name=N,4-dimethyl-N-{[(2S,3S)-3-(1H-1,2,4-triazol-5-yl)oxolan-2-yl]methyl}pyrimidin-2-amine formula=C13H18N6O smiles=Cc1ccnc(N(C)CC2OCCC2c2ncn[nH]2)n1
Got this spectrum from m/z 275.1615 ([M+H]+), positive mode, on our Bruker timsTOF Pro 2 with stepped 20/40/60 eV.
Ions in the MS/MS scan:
strong (>30%): 124.0875 [C6H10N3+] 152.0823 [C7H10N3O+] 275.1622 [C13H19N6O+]
medium (5-30%): 82.0406 [C3H4N3+] 83.0512 96.0563 [C4H6N3+] 108.0562 [C5H6N3+] 110.0718 [C5H8N3+] 122.0718 [C6H8N3+] 136.0873 [C7H10N3+] 148.0876 [C8H10N3+]
weak (<5%): 109.0637
CCS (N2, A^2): 160.5
